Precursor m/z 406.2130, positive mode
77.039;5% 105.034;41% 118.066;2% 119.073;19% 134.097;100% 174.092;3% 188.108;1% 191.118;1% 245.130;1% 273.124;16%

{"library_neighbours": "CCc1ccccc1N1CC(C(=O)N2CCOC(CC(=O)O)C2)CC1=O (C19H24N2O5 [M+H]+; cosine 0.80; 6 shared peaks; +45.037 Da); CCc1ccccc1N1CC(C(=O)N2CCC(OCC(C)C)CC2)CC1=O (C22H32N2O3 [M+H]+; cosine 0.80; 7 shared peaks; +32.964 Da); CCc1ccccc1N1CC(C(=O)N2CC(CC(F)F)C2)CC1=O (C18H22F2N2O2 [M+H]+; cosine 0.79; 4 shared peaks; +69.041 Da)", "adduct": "[M+H]+", "formula": "C24H27N3O3", "smiles": "CCc1ccccc1N1CC(C(=O)N2CCN(C(=O)c3ccccc3)CC2)CC1=O", "instrument": "Bruker timsTOF Pro 2", "collision_energy": "40 eV", "ccs": "190.1"}
